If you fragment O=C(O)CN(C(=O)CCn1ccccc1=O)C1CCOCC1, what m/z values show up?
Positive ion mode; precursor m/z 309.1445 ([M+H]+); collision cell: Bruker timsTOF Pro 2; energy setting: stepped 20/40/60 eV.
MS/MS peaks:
dominant (30-100%) at m/z 96.0448 [C5H6NO+], 150.0557 [C8H8NO2+].
intermediate (5-30%) at m/z 78.0339 [C5H4N+], 130.0506 [C5H8NO3+], 160.0972 [C7H14NO3+], 196.0971 [C10H14NO3+], 214.1079 [C10H16NO4+], 309.1446 [C15H21N2O5+].
minor (0-5%) at m/z 70.0651 [C4H8N+], 83.0495 [C5H7O+], 84.0446 [C4H6NO+], 85.0650 [C5H9O+], 88.0395 [C3H6NO2+], 112.0396 [C5H6NO2+], 114.0918 [C6H12NO+].
CCS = 169.2
